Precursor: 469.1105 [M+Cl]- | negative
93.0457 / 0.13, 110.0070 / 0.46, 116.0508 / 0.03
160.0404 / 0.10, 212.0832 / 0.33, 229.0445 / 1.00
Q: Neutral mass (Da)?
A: 434.1413
Q: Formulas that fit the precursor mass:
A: C23H22N4O3S (-0.4 ppm), C15H21ClF6N6 (-2.2 ppm), C17H25Cl2FN6O2 (+2.5 ppm), C14H30N2O9S2 (+4.2 ppm); 109 CHNOPSFCl formulas within 5 ppm
Q: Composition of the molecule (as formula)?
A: C23H22N4O3S
Q: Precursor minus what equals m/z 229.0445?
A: C11H13ClN2O2
Q: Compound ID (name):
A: N-PHENYL-6-({2-[2-(PHENYLFORMAMIDO)ACETAMIDO]ETHYL}SULFANYL)PYRIDINE-3-CARBOXAMIDE
Q: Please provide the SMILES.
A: c1ccccc1NC(=O)c1ccc(SCCNC(=O)CNC(=O)c2ccccc2)nc1
Q: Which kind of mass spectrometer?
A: Orbitrap ID-X
Q: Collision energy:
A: NCE 60
